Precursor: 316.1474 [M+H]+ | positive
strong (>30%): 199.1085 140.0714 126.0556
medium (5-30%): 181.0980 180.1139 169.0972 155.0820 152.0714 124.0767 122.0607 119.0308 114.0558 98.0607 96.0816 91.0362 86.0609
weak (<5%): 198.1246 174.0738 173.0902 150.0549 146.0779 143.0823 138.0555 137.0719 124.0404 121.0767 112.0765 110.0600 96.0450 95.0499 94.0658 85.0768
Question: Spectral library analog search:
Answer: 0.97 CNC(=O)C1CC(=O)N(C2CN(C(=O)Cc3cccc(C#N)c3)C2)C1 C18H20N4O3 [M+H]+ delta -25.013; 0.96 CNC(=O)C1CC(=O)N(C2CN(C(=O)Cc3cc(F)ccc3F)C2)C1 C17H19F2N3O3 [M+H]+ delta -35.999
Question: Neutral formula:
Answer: C14H19F2N3O3
Question: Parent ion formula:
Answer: C14H20F2N3O3+
Question: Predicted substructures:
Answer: amide, lactam
Question: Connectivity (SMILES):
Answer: CNC(=O)C1CC(=O)N(C2CN(C(=O)C3CC(F)(F)C3)C2)C1
Question: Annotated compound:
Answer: 1-[1-(3,3-difluorocyclobutanecarbonyl)azetidin-3-yl]-N-methyl-5-oxopyrrolidine-3-carboxamide
Question: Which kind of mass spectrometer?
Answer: Bruker timsTOF Pro 2
Question: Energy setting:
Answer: 40 eV
Question: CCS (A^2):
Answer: 168.8
